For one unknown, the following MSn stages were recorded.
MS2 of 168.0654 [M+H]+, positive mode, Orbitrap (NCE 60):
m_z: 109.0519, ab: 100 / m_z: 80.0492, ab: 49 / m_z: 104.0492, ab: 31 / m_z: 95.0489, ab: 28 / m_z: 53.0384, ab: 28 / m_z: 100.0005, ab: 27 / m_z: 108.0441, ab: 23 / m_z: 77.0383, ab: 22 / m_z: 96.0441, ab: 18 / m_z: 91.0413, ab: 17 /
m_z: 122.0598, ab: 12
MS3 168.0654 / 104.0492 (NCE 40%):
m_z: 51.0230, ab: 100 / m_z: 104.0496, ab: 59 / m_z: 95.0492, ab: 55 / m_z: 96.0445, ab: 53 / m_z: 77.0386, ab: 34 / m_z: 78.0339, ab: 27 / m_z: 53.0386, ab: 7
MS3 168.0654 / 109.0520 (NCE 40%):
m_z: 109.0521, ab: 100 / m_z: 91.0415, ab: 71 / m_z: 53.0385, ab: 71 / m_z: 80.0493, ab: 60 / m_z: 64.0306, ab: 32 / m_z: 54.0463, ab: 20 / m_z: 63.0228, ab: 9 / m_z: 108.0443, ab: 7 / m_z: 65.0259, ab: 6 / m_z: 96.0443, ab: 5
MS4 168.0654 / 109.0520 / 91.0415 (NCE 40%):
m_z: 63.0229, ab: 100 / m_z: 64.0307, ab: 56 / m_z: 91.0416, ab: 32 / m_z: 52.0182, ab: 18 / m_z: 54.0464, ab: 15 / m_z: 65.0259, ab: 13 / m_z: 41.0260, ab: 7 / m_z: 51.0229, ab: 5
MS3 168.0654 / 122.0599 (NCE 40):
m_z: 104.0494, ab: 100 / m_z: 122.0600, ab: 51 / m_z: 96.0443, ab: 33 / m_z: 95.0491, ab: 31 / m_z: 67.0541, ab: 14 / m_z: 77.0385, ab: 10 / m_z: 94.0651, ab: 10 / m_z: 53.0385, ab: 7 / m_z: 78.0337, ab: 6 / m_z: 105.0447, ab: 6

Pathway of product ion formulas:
C8H10NO3+, minus CH4O3 gives C7H6N+
C8H10NO3+, minus C2H3O2 gives C6H7NO+, minus H2O gives C6H5N+
C8H10NO3+, minus CH2O2 gives C7H8NO+
Q: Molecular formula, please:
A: C8H9NO3
Q: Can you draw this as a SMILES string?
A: O=C(O)CCc1ccc(=O)[nH]c1
